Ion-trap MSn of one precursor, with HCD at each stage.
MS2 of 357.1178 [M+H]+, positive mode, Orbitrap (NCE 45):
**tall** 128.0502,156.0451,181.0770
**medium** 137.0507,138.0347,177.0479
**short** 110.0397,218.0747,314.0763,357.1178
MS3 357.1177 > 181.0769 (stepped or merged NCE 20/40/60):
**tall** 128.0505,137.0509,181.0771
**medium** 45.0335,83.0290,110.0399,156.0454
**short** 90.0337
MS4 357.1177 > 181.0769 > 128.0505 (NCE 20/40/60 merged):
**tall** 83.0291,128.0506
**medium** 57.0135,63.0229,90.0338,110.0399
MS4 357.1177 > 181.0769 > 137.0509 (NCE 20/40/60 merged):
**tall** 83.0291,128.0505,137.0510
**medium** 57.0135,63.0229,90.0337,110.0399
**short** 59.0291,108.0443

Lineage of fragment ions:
C18H18FN4OS+ -(C9H8N2S)-> C9H10FN2O+ -(C3H3N)-> C6H7FNO+
C18H18FN4OS+ -(C9H8N2S)-> C9H10FN2O+ -(C2H4O)-> C7H6FN2+
Question: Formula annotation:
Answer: C18H17FN4OS
Question: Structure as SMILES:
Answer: Cc1cc(F)cnc1C(=O)N1CCN(c2nsc3ccccc23)CC1
